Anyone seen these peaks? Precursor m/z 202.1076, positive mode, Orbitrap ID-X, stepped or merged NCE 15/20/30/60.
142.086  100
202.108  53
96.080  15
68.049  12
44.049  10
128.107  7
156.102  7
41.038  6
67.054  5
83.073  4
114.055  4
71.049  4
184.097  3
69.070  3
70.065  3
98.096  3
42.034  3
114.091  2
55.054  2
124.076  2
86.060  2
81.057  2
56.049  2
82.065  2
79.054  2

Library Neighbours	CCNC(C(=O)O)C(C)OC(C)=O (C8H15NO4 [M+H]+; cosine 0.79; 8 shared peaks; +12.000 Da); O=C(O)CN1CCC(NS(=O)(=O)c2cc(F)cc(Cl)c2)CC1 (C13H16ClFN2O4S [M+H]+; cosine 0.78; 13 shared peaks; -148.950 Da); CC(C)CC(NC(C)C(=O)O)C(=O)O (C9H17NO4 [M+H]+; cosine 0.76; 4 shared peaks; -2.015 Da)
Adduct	[M+H]+
Candidate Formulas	C9H15NO4 (+1.1 ppm)
Formula	C9H15NO4
Fragments	142.086 C7H12NO2+, 96.080 C6H10N+, 68.049 C4H6N+
Neutral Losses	C2H4O2 (acetic acid) to 142.086
Smiles	C1CCC(OC)C(=O)N(CC(=O)O)C1
Name	2-(3-methoxy-2-oxoazepan-1-yl)acetic acid
